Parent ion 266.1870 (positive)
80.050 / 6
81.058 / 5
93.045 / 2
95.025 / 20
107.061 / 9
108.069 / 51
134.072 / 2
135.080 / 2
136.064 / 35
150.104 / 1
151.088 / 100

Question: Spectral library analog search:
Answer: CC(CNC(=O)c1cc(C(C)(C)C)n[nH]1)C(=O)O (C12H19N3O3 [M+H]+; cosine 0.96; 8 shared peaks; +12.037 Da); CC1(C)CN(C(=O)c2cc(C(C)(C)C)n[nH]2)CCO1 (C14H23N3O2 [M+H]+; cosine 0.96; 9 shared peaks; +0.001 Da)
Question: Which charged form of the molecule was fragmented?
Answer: [M+H]+
Question: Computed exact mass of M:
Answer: 265.1790
Question: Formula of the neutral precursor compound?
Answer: C14H23N3O2
Question: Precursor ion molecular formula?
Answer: C14H24N3O2+
Question: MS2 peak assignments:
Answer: 151.088 C8H11N2O+, 136.064 C7H8N2O+, 108.069 C6H8N2+
Question: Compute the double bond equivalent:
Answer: 5
Question: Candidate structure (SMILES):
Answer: COCC1CCC1NC(=O)c1cc(C(C)(C)C)n[nH]1
Question: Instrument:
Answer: Bruker timsTOF Pro 2
Question: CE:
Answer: 60 eV
Question: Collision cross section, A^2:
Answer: 165.9
